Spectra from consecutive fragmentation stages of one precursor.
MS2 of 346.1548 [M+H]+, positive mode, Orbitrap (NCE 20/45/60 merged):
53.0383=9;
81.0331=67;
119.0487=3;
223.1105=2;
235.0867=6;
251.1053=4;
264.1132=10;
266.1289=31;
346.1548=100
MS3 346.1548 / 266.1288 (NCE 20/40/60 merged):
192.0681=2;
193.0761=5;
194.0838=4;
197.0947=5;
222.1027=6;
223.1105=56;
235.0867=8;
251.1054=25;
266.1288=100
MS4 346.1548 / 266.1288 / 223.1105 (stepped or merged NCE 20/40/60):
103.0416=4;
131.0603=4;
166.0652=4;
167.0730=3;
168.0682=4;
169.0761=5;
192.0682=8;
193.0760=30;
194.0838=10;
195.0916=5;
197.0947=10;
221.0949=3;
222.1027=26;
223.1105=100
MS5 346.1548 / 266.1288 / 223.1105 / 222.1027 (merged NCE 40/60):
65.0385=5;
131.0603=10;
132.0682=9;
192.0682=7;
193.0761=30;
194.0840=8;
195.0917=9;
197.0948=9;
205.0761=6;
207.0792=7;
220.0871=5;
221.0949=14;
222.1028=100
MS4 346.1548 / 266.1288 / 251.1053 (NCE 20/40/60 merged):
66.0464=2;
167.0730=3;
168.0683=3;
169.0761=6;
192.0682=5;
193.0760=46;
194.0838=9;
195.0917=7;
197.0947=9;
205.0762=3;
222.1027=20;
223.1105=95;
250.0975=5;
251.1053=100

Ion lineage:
C21H20N3O2+, minus C5H4O gives C16H16N3O+, minus C2H3O gives C14H13N3+, minus H gives C14H12N3+
C21H20N3O2+, minus C5H4O gives C16H16N3O+, minus CH3 gives C15H13N3O+
Question: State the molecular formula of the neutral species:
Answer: C21H19N3O2
Question: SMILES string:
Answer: COc1ccc(-c2nc(N(C)Cc3ccco3)c3ccccc3n2)cc1
Question: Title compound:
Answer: N-[(FURAN-2-YL)METHYL]-2-(4-METHOXYPHENYL)-N-METHYLQUINAZOLIN-4-AMINE
